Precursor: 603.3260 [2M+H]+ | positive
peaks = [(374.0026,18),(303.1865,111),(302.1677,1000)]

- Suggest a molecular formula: C17H20FN3O
- MS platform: Bruker timsTOF Pro 2
- Collision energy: 40 eV
- Collision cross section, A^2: 255.9
